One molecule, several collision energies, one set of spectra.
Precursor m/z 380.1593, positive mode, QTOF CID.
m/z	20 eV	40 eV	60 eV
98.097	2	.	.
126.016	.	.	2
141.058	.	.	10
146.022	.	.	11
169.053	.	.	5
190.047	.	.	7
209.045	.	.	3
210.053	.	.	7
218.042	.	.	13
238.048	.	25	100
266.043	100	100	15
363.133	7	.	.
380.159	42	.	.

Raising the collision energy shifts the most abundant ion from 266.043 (C13H7F3NO2+) to 238.048 (C12H7F3NO+).
Question: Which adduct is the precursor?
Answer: [M+H]+
Question: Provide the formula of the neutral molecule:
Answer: C19H20F3N3O2
Question: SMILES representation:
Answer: CC1CC(N)CCN1C(=O)c1ccc(Oc2ccc(C(F)(F)F)cn2)cc1
